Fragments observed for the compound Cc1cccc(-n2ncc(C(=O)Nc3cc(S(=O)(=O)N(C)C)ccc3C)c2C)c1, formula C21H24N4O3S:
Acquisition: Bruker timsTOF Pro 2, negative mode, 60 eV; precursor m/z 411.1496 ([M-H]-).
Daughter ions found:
64.9699 34
105.0586 999
106.0662 750
108.0123 59
130.0660 168
131.0381 106
155.0618 109
169.0198 555
169.0764 64
171.0936 466
213.0710 100
CCS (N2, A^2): 206.6
